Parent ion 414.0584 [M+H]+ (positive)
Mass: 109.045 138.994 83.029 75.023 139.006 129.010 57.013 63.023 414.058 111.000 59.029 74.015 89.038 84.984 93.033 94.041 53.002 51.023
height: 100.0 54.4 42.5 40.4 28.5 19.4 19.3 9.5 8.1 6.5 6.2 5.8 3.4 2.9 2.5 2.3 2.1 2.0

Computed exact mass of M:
413.0513
Provide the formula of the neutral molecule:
C19H13ClFN5OS
Which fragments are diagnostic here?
109.045 = fluorobenzyl
SMILES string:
O=C(CSc1ncnc2c1nnn2Cc1ccc(F)cc1)c1ccc(Cl)cc1
Which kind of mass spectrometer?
Orbitrap ID-X, MSn scans merged into one pseudo-MS2
Collision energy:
stepped or merged NCE 20/30/40/60
